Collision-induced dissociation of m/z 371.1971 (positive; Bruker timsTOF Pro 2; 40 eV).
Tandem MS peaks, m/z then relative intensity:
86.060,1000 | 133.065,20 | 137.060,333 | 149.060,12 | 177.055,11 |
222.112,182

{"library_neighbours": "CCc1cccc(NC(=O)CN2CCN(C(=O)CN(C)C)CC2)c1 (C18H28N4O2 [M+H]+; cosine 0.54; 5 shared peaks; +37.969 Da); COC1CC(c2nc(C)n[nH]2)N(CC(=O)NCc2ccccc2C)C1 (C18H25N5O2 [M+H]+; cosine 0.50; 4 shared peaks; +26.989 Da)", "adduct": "[M+H]+", "candidate_formulas": "C21H26N2O4 (+1.5 ppm), C16H35ClN2OS2 (+5.1 ppm), C14H31FN4O2S2 (+7.0 ppm); 62 CHNOPSFCl formulas within 10 ppm", "formula": "C21H26N2O4", "smiles": "CCNC(=O)COc1ccc(CNC2c3ccccc3CC2O)cc1OC"}
